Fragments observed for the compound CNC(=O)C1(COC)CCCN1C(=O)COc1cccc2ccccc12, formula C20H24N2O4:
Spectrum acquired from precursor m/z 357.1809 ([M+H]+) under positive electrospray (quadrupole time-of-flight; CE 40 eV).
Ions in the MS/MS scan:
High (above 30% of base peak):
114.0920	124.0762	157.0658
Mid (5-30%):
82.0658	96.0816	97.0894	112.0762	126.0921	127.0549	129.0705	155.0947	238.1238
Low (below 5%):
113.0840	270.1493
CCS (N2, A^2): 178.1
